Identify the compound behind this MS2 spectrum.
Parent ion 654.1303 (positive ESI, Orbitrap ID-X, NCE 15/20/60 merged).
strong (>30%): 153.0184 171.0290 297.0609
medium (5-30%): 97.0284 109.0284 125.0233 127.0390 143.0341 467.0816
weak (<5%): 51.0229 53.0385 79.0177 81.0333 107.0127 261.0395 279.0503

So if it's [M+NH4]+, the molecule itself is 654.1303 - 18.0338 = 636.0965 Da.
We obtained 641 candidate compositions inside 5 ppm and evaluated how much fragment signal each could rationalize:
C27H15F3N8O8 0.0 ppm, 100%
C33H16N8O5S +0.1 ppm, 100%
C27H24O18 +0.3 ppm, 100%
Parsimony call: C27H24O18 (+0.3 ppm, RDBE 16) beats C27H15F3N8O8, which covers the fragments equally but needs more heteroatom kinds.
Key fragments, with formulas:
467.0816 C20H19O13+, loss of C7H9NO5
297.0609 C13H13O8+, loss of C14H15NO10
171.0290 C7H7O5+, loss of C20H21NO13
153.0184 C7H5O4+, loss of C20H23NO14
97.0284 C5H5O2+, loss of C22H23NO16
Superclass/class: Tannins
Reported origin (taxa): Euphorbia lunulata, Euphorbia fischeriana and others
Identified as 1,3,6-Tris-o-(3,4,5-trihydroxybenzoyl)hexopyranose (C27H24O18); SMILES: O=C(OCC1OC(OC(=O)c2cc(O)c(O)c(O)c2)C(O)C(OC(=O)c2cc(O)c(O)c(O)c2)C1O)c1cc(O)c(O)c(O)c1
